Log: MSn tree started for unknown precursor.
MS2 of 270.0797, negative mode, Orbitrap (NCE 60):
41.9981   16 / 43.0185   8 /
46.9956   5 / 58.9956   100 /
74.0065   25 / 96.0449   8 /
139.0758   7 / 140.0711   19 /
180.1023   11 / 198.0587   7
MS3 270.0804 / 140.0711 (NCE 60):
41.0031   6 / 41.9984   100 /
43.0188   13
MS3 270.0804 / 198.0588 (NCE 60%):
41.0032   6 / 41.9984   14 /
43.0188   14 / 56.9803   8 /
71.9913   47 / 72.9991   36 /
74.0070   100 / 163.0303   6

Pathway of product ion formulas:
C12H16NO4S-, minus C5H6O2S gives C7H10NO2-
C12H16NO4S-, minus C3H4O2 gives C9H12NO2S-
Question: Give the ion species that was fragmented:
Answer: [M-H]-
Question: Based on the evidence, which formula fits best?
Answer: C12H17NO4S
Question: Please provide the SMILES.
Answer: O=C(O)C1CC(NC(=O)C2CC3CCC2O3)CS1
